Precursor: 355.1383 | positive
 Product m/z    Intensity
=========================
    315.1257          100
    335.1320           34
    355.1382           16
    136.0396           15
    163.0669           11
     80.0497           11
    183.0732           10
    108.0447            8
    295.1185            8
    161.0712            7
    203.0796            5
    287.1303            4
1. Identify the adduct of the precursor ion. [M+H]+
2. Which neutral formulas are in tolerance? C16H17F3N4O2 (+1.9 ppm), C14H22F3N2O3P (-2.8 ppm), C18H18N4O4 (-5.0 ppm), C11H23F4N2O4P (-6.0 ppm), C10H22ClF3N4O4 (+8.1 ppm); 83 CHNOPSFCl formulas within 10 ppm
3. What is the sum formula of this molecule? C16H17F3N4O2
4. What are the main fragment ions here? 335.1320 C16H17F2N4O2+; 315.1257 C16H16FN4O2+; 163.0669 C9H8FN2+; 136.0396 C7H6NO2+; 80.0497 C5H6N+
5. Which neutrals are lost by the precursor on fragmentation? FH (hydrogen fluoride) to 335.1320
6. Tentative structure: Cn1ccc(C(=O)NCC2CCc3nc(C(F)(F)F)cn3C2)cc1=O
7. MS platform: Bruker timsTOF Pro 2
8. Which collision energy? stepped 20/40/60 eV
9. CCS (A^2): 179.2
